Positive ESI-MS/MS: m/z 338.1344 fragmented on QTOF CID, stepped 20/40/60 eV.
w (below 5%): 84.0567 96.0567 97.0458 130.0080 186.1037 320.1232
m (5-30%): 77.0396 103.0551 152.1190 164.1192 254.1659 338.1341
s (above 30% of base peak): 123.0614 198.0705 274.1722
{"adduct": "[M+H]+", "neutral_mass": "337.1260", "formula": "C16H20FN3O2S", "groups": "sulfonamide; benzene ring; pyrazole; aryl fluoride", "smiles": "Cc1ccc(CS(=O)(=O)Nc2cc(C3CCCC3)[nH]n2)c(F)c1"}
